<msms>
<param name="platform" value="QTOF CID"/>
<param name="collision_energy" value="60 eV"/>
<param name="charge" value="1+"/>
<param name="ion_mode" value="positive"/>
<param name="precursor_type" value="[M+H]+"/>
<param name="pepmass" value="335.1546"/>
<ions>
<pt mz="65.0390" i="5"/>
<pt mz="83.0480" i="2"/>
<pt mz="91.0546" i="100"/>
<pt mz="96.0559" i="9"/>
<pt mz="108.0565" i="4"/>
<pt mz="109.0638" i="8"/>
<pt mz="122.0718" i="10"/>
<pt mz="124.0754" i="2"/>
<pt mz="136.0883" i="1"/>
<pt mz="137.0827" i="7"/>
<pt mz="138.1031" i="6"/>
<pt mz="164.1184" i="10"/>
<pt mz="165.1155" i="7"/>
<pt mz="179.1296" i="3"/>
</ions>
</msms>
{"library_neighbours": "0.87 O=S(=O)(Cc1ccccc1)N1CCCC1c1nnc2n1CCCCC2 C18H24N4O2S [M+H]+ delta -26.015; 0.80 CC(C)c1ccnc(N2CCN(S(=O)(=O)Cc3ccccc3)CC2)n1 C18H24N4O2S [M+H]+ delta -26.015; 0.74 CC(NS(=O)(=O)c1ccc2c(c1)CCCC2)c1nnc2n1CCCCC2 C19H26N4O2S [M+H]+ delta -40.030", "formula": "C16H22N4O2S", "fragments": "164.1184 C9H14N3+, 137.0827 C6H9N4+, 122.0718 C6H8N3+, 96.0559 C4H6N3+, 91.0546 C7H7+", "diagnostic_ions": "91.0546 = benzyl/tropylium", "groups": "sulfonamide; benzene ring", "smiles": "CC(NS(=O)(=O)Cc1ccccc1)c1nnc2n1CCCCC2"}
